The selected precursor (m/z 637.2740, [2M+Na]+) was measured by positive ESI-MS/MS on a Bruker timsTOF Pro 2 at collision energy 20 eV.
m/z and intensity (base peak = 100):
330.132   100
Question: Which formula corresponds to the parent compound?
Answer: C16H21NO5
